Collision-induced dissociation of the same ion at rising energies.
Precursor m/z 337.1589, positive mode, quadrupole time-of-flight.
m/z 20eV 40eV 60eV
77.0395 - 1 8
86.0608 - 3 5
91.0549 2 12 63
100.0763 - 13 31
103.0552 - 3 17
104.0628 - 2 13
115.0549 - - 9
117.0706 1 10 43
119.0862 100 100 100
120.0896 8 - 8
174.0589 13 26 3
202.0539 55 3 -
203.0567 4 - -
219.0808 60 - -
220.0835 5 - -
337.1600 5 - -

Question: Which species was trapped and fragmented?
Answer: [M+H]+
Question: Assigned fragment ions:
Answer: 202.0539 C8H12NO3S+, 174.0589 C7H12NO2S+, 119.0862 C9H11+, 117.0706 C9H9+, 104.0628 C8H8+, 103.0552 C8H7+, 100.0763 C5H10NO+, 91.0549 C7H7+
Question: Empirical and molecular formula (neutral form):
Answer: C17H24N2O3S
Question: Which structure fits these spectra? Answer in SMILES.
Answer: Cc1ccc(C(C)NC(=O)CSCC(=O)N2CCOCC2)cc1
